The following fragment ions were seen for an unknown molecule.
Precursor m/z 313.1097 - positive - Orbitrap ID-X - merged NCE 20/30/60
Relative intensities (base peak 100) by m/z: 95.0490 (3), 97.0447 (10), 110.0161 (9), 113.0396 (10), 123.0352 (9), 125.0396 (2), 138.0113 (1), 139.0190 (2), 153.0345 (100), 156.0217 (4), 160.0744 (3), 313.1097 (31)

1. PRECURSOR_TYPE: [M+H]+
2. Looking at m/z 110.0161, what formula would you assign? C6H3FO+
3. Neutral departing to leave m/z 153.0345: C8H8N4
4. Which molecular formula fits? C16H13FN4O2
5. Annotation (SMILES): COc1ccc(F)cc1C(=O)Nc1cccc(-c2ncn[nH]2)c1
